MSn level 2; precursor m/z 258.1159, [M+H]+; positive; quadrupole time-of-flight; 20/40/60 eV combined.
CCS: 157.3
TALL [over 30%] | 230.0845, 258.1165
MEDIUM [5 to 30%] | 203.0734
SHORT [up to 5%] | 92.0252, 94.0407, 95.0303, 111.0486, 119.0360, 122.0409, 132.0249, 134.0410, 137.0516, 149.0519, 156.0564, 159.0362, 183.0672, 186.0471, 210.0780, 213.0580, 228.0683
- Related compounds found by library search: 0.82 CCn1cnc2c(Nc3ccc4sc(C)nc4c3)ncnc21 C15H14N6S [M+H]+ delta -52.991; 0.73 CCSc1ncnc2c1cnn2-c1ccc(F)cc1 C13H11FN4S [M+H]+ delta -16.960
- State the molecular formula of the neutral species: C13H12FN5
- For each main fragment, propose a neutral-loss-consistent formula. 230.0845 C11H9FN5+, 213.0580 C11H6FN4+, 210.0780 C11H8N5+, 119.0360 C5H3N4+, 111.0486 C6H6FN+, 95.0303 C6H4F+
- Losses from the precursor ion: C2H4 (ethylene) to 230.0845
- Please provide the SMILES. CCn1cnc2c(Nc3ccc(F)cc3)ncnc21
